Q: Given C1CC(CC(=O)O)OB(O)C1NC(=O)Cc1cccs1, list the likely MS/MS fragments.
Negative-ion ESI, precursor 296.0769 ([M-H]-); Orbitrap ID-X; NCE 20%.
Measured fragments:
+++ (>30%) | 234.076 [C11H13BNO2S-], 278.065 [C12H13BNO4S-], 296.076 [C12H15BNO5S-]
++ (5-30%) | 172.078 [C6H11BNO4-], 252.086 [C11H15BNO3S-]
